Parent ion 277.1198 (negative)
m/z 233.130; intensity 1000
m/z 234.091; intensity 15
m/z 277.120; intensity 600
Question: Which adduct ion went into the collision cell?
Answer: [M-H]-
Question: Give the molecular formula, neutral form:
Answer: C14H18N2O4
Question: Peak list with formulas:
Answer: 233.130 C13H17N2O2-
Question: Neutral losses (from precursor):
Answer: CO2 (carbon dioxide) to 233.130
Question: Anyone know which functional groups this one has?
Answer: carboxylic acid, amide, pyridine
Question: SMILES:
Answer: CN(CC1CCOCC1)C(=O)c1ccc(C(=O)O)nc1
Question: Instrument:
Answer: Bruker timsTOF Pro 2
Question: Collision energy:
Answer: 20 eV
Question: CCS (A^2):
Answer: 178.2
